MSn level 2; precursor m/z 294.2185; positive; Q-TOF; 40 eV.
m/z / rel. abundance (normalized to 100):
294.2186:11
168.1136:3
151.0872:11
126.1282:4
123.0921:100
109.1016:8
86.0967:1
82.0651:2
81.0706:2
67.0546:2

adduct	[M+H]+
precursor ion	C16H28N3O2+
formula	C16H27N3O2
rdbe	5
groups	amide, pyrazole
smiles	Cc1nn(C)c(C)c1CC(=O)NC1CC(C)(C)OC1(C)C
name	N-(2,2,5,5-tetramethyloxolan-3-yl)-2-(1,3,5-trimethyl-1H-pyrazol-4-yl)acetamide
